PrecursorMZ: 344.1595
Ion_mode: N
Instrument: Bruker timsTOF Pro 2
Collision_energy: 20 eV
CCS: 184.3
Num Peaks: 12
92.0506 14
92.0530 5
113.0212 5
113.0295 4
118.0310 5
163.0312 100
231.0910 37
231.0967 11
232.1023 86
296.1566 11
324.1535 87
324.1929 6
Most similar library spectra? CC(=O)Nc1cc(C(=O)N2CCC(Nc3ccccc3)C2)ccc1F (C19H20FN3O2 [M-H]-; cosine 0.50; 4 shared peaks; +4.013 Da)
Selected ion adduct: [M-H]-
Formulas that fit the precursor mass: C12H24N7O3P (-3.0 ppm), C19H21F2N3O (+4.4 ppm), C11H29ClN5O3P (-8.3 ppm), C15H24FN3O5 (-9.3 ppm), C11H20F5N7 (-9.4 ppm); 47 CHNOPSFCl formulas within 10 ppm
Molecular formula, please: C19H21F2N3O
Assign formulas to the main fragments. 324.1535 C19H19FN3O-; 296.1566 C18H19FN3-; 232.1023 C13H13FN2O-; 163.0312 C8H4FN2O-; 92.0506 C6H6N-
Which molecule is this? 3-cyclopentyl-3-[(2,5-difluorophenyl)methyl]-1-[(pyridin-3-yl)methyl]urea
SMILES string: O=C(NCc1cccnc1)N(Cc1cc(F)ccc1F)C1CCCC1
